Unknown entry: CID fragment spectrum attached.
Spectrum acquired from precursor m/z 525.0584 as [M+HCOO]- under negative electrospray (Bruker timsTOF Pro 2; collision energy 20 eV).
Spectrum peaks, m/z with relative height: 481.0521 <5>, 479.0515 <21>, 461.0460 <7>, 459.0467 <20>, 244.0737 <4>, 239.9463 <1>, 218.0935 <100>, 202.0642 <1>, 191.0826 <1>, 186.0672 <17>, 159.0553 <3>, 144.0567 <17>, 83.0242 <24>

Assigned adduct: [M+HCOO]-. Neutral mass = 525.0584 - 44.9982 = 480.0602 Da.
Allowing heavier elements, C20H19BrF2N4O3 fits at -1.4 ppm (RDBE 12).
So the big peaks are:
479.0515 C20H18BrF2N4O3-, loss of formic acid from the adduct (CH2O2)
459.0467 C20H17BrFN4O3-, loss of CH3FO2
218.0935 C11H12N3O2-, loss of C10H8BrF2NO3
186.0672 C10H8N3O-, loss of C11H12BrF2NO4
83.0242 C3H3N2O-, loss of C18H17BrF2N2O4
Interpreted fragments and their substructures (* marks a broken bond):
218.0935 *NC(c1noc(C)n1)c1ccccc1OC
186.0672 *NC(c1noc(C)n1)c1ccccc1*
83.0242 *c1noc(C)n1
Identification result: 1-[(1R)-1-(4-bromophenyl)-2,2-difluoroethyl]-3-[(2-methoxyphenyl)(5-methyl-1,2,4-oxadiazol-3-yl)methyl]urea (C20H19BrF2N4O3) with SMILES COc1ccccc1C(NC(=O)NC(c1ccc(Br)cc1)C(F)F)c1noc(C)n1.
Spatial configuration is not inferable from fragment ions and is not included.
